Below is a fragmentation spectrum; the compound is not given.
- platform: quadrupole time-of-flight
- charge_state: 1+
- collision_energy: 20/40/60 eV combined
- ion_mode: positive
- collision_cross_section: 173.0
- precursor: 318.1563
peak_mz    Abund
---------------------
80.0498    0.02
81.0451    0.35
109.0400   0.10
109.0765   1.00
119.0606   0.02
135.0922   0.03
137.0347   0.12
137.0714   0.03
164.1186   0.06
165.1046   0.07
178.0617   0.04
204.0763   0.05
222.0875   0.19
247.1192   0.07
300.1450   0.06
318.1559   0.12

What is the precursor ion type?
[M+H]+
Calculate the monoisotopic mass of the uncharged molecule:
317.1488
Parent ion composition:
C15H20N5O3+
Peak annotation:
300.1450 C15H18N5O2+, 222.0875 C10H12N3O3+, 165.1046 C9H13N2O+, 164.1186 C9H14N3+, 137.0347 C6H5N2O2+, 109.0765 C6H9N2+, 109.0400 C5H5N2O+, 81.0451 C4H5N2+
Ion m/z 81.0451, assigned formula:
C4H5N2+
Neutral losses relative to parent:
H2O (water) to 300.1450
What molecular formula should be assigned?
C15H19N5O3
Note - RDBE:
9
Substructures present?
amide, methoxy, pyrazole
Assigned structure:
CCn1cc(C2OCCC2NC(=O)c2ccc(OC)nn2)cn1
